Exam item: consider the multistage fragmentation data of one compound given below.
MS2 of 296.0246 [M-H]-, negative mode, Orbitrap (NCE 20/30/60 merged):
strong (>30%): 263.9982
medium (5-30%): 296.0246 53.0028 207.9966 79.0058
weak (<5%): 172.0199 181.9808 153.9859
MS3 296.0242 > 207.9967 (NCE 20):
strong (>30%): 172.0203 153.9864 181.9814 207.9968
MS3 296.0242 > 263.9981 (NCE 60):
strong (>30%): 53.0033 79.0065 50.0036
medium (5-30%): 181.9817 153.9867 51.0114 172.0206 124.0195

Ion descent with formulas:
C12H8ClFN3O3- -(CH4O)-> C11H4ClFN3O2-
FORMULA: C12H9ClFN3O3
SMILES: c1(F)ccc(C(=O)Nc2cn[nH]c2C(=O)OC)cc1Cl
